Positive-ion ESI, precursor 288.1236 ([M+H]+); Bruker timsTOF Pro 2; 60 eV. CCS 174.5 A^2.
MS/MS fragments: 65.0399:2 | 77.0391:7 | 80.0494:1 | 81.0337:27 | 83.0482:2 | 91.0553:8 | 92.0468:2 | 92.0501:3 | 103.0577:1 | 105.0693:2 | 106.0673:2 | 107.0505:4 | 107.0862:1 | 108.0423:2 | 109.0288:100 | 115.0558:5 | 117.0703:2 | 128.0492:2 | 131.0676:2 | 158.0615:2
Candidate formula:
C16H17NO4
Which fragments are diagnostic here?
77.0391 = phenyl
Write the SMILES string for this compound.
c1cc(C(C)(C)C(=O)O)ccc1NC(=O)c1coc(C)c1
